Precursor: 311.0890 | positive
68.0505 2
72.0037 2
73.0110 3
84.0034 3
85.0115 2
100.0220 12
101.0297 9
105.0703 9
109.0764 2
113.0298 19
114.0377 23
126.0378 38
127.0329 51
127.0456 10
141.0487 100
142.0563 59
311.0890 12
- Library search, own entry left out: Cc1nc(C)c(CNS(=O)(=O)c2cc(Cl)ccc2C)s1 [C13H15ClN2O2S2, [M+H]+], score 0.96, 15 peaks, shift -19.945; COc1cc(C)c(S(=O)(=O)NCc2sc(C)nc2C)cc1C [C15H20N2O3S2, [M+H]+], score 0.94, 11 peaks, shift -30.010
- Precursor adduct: [M+H]+
- Formula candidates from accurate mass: C14H18N2O2S2 (+2.4 ppm), C10H15F5O5 (-7.2 ppm), C16H19ClO2S (+7.4 ppm), C8H18ClF3N4OS (-8.0 ppm), C6H17ClF2N6O2S (+8.7 ppm); 64 CHNOPSFCl formulas within 10 ppm
- So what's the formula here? C14H18N2O2S2
- Which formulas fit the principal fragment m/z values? 142.0563 C6H10N2S+; 141.0487 C6H9N2S+; 127.0329 C5H7N2S+; 126.0378 C6H8NS+; 114.0377 C5H8NS+
- What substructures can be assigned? sulfonamide, benzene ring, thiazole
- Output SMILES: Cc1ccc(C)c(S(=O)(=O)NCc2sc(C)nc2C)c1
- Instrument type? Bruker timsTOF Pro 2
- Which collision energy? 40 eV
- CCS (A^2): 172.3
